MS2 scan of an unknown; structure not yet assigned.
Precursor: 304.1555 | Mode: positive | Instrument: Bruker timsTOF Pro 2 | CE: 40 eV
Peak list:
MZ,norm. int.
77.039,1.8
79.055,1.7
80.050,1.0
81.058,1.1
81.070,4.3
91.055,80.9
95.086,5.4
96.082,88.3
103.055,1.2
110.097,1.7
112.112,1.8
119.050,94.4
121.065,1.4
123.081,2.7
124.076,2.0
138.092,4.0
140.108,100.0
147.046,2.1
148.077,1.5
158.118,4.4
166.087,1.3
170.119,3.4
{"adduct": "[M+H]+", "formula": "C17H21NO4", "groups": "carboxylic acid, amide, benzene ring, piperidine", "smiles": "O=C(O)CCC1CCCN(C(=O)C2COc3ccccc32)C1"}
